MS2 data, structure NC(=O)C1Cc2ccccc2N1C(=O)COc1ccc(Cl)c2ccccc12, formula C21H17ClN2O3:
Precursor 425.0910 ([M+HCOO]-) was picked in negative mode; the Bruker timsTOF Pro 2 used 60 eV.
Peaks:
141.0328 (124), 141.0358 (183, C10H5O-), 177.0054 (170), 177.0118 (999, C10H6ClO-)
CCS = 202.1
